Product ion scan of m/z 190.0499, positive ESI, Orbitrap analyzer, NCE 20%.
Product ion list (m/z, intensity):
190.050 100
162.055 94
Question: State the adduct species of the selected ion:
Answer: [M+H]+
Question: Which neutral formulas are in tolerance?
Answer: C10H7NO3 (+0.2 ppm), C8H9F2NS (+1.3 ppm), C5H8ClN5O (+4.7 ppm), C5H10F3NOS (-4.7 ppm)
Question: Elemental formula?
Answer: C10H7NO3
Question: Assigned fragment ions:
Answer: 162.055 C9H8NO2+
Question: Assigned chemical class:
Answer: Quinolines and derivatives / Quinoline carboxylic acids
Question: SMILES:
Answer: O=C(O)c1cc(=O)c2ccccc2[nH]1
Question: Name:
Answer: kynurenic acid
Question: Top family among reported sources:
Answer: Hominidae
